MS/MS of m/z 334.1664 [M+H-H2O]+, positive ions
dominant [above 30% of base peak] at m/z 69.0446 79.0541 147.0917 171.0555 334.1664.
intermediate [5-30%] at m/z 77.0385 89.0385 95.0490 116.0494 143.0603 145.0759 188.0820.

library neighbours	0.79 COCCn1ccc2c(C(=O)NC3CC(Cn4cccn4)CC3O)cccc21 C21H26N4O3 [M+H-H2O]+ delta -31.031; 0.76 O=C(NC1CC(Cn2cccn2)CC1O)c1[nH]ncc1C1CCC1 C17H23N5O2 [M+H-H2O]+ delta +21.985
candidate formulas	C11H23ClFN9O (-0.4 ppm), C19H21N5O2 (+0.5 ppm), C13H26ClF4N3O (-1.0 ppm), C8H24ClF2N9O2 (-3.6 ppm); 21 CHNOPSFCl formulas within 5 ppm
formula	C19H21N5O2
fragments	171.0555 C10H7N2O+; 147.0917 C9H11N2+; 95.0490 C6H7O+; 79.0541 C6H7+; 69.0446 C3H5N2+
smiles	c1(-c2cccc(C(=O)NC3CC(Cn4cccn4)CC3O)c2)ccn[nH]1
instrument	Orbitrap ID-X, MSn scans merged into one pseudo-MS2
collision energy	stepped or merged NCE 20/30/40/60
